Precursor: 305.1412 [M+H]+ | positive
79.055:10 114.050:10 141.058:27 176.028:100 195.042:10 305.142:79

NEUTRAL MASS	304.1342
FORMULA	C17H21ClN2O
SMILES	CC1CC(CO)CCN1Cc1cc(Cl)cc2cccnc12
INSTRUMENT	Bruker timsTOF Pro 2
COLLISION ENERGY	20/40/60 eV combined
CCS	168.7
